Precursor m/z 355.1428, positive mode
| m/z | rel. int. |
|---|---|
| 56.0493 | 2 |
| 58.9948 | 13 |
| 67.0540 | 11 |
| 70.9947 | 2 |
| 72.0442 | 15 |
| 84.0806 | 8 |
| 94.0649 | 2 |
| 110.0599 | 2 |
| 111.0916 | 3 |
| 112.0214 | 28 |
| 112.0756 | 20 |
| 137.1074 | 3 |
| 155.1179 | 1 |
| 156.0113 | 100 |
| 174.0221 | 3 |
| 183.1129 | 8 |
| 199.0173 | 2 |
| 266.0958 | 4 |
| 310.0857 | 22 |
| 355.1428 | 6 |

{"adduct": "[M+H]+", "neutral_mass": "354.1362", "candidate_formulas": "C12H20F2N4O6 (+1.2 ppm), C15H22N4O4S (-1.8 ppm), C9H21F3N4O7 (-2.0 ppm); 34 CHNOPSFCl formulas within 5 ppm", "formula": "C15H22N4O4S", "precursor_ion": "C15H23N4O4S+", "fragments": "310.0857 C13H16N3O4S+; 156.0113 C6H6NO2S+; 112.0214 C5H6NS+", "neutral_losses": "C2H7N (dimethylamine or ethylamine) to 310.0857", "name": "2-(1-{[1-(dimethylcarbamoyl)piperidin-4-yl]formamido}ethyl)-1,3-thiazole-5-carboxylic acid", "smiles": "CC(NC(=O)C1CCN(C(=O)N(C)C)CC1)c1ncc(C(=O)O)s1", "instrument": "Orbitrap ID-X", "collision_energy": "merged NCE 20/30/60"}
